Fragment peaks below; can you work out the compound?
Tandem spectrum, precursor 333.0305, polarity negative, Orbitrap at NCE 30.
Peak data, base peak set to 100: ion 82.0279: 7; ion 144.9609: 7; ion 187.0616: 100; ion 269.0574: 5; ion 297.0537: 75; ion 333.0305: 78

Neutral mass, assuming [M-H]-: 333.0305 + 1.0073 = 334.0378 Da.
We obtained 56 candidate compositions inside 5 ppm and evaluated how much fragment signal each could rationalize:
C13H8ClFN6O2 -1.1 ppm, 97%
C7H16Cl2N6O3S -1.2 ppm, 100%
C14H12ClN4O2P -2.6 ppm, 100%
C15H12Cl2N4O -3.1 ppm, 100%
Coverage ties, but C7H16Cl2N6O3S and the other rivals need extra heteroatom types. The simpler C15H12Cl2N4O is right (-3.1 ppm; RDBE 11).
Fragment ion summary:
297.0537 C15H10ClN4O-, loss of hydrogen chloride (ClH)
269.0574 C14H10ClN4-, loss of CHClO
187.0616 C9H7N4O-, loss of C6H4Cl2
144.9609 C6H3Cl2-, loss of C9H8N4O
82.0279 C2H2N4-, loss of C13H9Cl2O
The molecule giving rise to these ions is O=C1CCCC2=C1C(c1ccc(Cl)cc1Cl)n1ncnc1N2 (C15H12Cl2N4O).
Chiral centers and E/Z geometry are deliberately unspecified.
